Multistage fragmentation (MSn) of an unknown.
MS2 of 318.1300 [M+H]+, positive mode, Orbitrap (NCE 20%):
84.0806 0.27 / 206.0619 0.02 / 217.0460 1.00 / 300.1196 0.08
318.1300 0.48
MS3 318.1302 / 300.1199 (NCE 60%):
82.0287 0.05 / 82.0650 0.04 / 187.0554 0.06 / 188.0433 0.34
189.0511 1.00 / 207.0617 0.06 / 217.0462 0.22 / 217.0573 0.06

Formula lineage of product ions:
C18H18F2NO2+, minus H2O gives C18H16F2NO+
- MolecularFormula: C18H17F2NO2
- Annotated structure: c1cc(F)c(-c2cccc(C(=O)N3CCCC(O)C3)c2)c(F)c1
